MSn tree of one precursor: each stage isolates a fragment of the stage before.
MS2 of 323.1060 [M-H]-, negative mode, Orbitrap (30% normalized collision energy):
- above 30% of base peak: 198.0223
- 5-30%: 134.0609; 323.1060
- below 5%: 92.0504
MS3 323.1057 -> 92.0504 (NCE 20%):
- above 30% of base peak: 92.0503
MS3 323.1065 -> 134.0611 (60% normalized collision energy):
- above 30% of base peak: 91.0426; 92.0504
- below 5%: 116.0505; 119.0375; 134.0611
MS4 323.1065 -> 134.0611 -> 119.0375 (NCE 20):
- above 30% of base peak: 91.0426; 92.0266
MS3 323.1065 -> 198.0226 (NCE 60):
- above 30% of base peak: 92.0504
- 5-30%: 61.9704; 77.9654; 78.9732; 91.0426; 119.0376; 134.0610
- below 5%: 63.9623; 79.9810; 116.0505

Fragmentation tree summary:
C15H19N2O4S- -(C9H13NO4S)-> C6H6N-
C15H19N2O4S- -(C7H11NO)-> C8H8NO3S-
Formula	C15H20N2O4S
Smiles	c1cc(S(=O)(=O)NC(=O)NC2CCCCC2)ccc1C(C)=O
Name	acetohexamide
